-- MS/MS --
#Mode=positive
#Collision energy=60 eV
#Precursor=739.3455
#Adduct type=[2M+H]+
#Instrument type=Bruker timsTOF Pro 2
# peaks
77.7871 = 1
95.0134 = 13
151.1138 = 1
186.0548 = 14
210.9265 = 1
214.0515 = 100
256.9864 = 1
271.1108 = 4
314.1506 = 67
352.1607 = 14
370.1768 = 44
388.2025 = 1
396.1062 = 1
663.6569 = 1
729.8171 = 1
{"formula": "C20H23N3O4", "fragments": "370.1768 C20H24N3O4+; 314.1506 C17H20N3O3+; 214.0515 C12H8NO3+; 186.0548 C11H8NO2+; 95.0134 C5H3O2+", "smiles": "O=C(Nc1cccc(C(=O)N2CCCN(C(=O)CC)CC2)c1)c1ccco1"}
